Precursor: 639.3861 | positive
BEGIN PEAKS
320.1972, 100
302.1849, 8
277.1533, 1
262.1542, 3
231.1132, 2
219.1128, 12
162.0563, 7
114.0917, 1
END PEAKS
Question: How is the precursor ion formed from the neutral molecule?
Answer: [2M+H]+
Question: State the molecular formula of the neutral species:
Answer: C17H25N3O3
Question: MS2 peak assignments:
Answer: 320.1972 C17H26N3O3+, 302.1849 C17H24N3O2+, 219.1128 C12H15N2O2+
Question: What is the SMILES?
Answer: c1(C(=O)N2CCCN(C(C)CO)CC2)cccc(C(=O)NC)c1
Question: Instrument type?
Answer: Bruker timsTOF Pro 2
Question: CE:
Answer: 20/40/60 eV combined
Question: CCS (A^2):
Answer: 239.1
